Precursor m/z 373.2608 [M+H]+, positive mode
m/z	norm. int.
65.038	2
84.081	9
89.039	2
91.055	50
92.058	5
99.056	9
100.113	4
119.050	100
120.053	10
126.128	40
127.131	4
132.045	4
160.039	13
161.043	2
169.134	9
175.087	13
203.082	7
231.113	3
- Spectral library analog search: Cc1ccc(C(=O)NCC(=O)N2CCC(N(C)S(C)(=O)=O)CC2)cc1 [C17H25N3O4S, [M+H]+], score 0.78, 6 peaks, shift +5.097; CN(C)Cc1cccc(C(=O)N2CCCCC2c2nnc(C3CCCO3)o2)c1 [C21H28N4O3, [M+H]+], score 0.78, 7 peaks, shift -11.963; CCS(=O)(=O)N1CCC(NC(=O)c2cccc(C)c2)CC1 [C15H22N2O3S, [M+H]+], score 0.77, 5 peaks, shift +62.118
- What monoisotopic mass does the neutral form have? 372.2525
- Anyone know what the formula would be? C21H32N4O2
- Peak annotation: 175.087 C10H11N2O+; 160.039 C9H6NO2+; 126.128 C8H16N+; 119.050 C8H7O+; 91.055 C7H7+
- Title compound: 3-[2-(4-methylpiperidin-1-yl)ethyl]-1-{[3-(pyrrolidine-1-carbonyl)phenyl]methyl}urea
- Structure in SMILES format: CC1CCN(CCNC(=O)NCc2cccc(C(=O)N3CCCC3)c2)CC1
- MS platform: Bruker timsTOF Pro 2
- Which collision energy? 60 eV
- Collision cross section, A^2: 191.2
